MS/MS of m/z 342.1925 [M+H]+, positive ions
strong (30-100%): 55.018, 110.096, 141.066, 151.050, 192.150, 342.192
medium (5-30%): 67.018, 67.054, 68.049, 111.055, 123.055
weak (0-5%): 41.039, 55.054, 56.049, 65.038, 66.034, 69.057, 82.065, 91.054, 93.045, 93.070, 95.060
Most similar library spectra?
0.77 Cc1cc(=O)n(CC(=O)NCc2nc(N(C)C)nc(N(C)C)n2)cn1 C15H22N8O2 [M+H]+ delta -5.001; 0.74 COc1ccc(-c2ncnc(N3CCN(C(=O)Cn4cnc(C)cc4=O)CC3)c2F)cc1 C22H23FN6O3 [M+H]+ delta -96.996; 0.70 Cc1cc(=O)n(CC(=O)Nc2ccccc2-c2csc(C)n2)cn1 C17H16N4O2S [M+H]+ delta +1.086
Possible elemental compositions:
C18H23N5O2 (+0.1 ppm), C9H25FN9O2P (-0.2 ppm), C10H27N7O4S (+2.1 ppm), C15H29F2NO3S (+4.7 ppm), C16H28N3O3P (-4.7 ppm); 16 CHNOPSFCl formulas within 5 ppm
Composition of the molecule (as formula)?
C18H23N5O2
Main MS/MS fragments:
192.150 C11H18N3+; 151.050 C7H7N2O2+; 123.055 C6H7N2O+; 111.055 C5H7N2O+; 110.096 C7H12N+; 93.070 C7H9+; 68.049 C4H6N+; 67.054 C5H7+
rdbe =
10
Elucidated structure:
n1(CC(=O)N2C3CCC2CC(n2cc(C)cn2)C3)cnc(C)cc1=O
MS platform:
Orbitrap ID-X, MSn scans merged into one pseudo-MS2
CE:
NCE 20/30/40/60 merged
